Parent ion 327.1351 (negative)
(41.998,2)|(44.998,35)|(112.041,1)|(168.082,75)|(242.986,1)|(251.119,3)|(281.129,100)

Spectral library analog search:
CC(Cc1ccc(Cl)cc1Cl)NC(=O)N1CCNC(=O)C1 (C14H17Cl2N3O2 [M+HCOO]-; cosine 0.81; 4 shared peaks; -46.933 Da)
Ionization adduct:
[M+HCOO]-
Formulas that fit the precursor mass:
C17H18N2O2 (+0.2 ppm), C9H20ClFN6O (-0.8 ppm), C9H22N4O4S (+2.6 ppm); 12 CHNOPSFCl formulas within 5 ppm
What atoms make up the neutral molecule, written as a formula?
C17H18N2O2
Structure, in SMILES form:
Cc1cccc(-c2cncc(C(=O)NC3CCOC3)c2)c1
MS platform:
Orbitrap ID-X, MSn scans merged into one pseudo-MS2
Energy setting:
stepped or merged NCE 15/20/40/60
